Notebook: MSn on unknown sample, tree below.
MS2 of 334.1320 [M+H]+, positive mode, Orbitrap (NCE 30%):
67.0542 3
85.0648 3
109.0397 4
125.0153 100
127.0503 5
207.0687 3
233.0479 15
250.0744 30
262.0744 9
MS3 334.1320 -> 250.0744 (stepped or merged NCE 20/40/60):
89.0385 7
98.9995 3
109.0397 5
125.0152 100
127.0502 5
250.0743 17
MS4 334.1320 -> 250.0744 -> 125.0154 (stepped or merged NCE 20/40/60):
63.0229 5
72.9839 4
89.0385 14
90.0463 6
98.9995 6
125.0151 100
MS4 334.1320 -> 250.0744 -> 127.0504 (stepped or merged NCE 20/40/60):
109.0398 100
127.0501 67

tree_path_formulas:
C17H21ClN3O2+ -(C5H8O)-> C12H13ClN3O+ -(C5H7N3O)-> C7H6Cl+
Molecular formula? C17H20ClN3O2. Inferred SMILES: c1cccc(CNC(=O)c2cc(C)nn2C2CCOCC2)c1Cl.
